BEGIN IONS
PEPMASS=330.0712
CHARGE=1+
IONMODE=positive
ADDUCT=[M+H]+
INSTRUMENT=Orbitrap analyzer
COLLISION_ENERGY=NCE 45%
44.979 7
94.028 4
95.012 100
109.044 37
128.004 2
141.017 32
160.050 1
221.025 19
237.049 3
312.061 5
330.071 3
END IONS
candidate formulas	C24H8FN (-0.5 ppm), C10H18Cl2FN5S (-1.4 ppm), C16H12FN3O2S (+1.5 ppm), C8H16F4NO6P (-3.7 ppm); 39 CHNOPSFCl formulas within 5 ppm
formula	C16H12FN3O2S
precursor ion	C16H13FN3O2S+
smiles	O=C(Nc1ccc(SCc2ccccc2F)nn1)c1ccco1
